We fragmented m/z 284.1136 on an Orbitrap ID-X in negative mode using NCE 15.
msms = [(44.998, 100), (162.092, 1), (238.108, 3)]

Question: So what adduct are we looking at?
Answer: [M+HCOO]-
Question: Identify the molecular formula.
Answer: C12H17NO4
Question: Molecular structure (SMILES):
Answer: N(C(C)=O)C(c1cc(OC)cc(=O)o1)C(C)C
Question: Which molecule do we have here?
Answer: Campyrone C
